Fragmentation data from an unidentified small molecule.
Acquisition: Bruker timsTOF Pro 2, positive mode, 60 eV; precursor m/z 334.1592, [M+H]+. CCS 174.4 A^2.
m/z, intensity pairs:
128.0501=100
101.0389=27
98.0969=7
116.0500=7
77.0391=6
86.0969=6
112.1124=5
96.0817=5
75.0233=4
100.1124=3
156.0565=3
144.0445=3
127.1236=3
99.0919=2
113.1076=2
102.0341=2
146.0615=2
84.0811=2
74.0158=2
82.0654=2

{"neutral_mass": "333.1511", "fragments": "128.0501 C9H6N+; 112.1124 C7H14N+; 98.0969 C6H12N+; 86.0969 C5H12N+; 77.0391 C6H5+", "formula": "C17H23N3O2S", "rdbe": "8", "groups": "tertiary amine; sulfonamide; benzene ring; pyridine; pyrrolidine", "smiles": "CCN(CC)C1CCN(S(=O)(=O)c2cccc3cnccc23)C1"}
